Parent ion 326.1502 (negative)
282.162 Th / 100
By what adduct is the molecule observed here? [M-H]-. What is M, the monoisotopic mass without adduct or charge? 327.1583. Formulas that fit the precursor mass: C13H22ClN7O (+0.1 ppm), C18H21N3O3 (-2.5 ppm), C18H24ClF2N (+2.9 ppm), C17H26ClNO3 (-8.1 ppm), C19H19F2N3 (+8.5 ppm); 36 CHNOPSFCl formulas within 10 ppm. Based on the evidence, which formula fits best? C18H21N3O3. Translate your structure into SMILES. c1cccc2c1CCCC2CC(=O)NC(C(=O)O)c1ccnn1C. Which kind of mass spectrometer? Bruker timsTOF Pro 2. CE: 20 eV. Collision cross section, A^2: 186.4.
